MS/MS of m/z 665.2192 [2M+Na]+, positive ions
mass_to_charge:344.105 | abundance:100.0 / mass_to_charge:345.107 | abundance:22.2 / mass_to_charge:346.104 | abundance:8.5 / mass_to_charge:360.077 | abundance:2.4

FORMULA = C15H19N3O3S
INSTRUMENT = Bruker timsTOF Pro 2
COLLISION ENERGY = 20/40/60 eV combined
CCS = 245.6
